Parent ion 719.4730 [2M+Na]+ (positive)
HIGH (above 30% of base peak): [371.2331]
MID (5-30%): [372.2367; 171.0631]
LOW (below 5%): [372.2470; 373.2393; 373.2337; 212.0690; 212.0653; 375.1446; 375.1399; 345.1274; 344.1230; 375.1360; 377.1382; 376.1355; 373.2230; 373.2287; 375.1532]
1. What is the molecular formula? C20H32N2O3
2. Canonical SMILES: COC1CC(CO)N(CC(=O)NCCc2ccc(C(C)(C)C)cc2)C1
3. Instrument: Bruker timsTOF Pro 2
4. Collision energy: 60 eV
5. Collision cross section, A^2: 272.1
